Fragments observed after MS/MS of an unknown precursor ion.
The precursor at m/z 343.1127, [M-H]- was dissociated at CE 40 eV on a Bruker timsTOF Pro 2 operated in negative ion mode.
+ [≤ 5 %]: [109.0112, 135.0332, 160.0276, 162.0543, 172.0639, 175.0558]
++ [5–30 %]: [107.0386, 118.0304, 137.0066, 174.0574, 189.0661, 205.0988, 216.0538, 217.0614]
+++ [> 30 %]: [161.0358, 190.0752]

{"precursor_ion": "C18H19N2O3S-", "formula": "C18H20N2O3S", "groups": "amide, methoxy, benzene ring, thiophene", "smiles": "COc1ccc(NC(=O)Cc2ccc(C)s2)c(C(=O)NC2CC2)c1"}
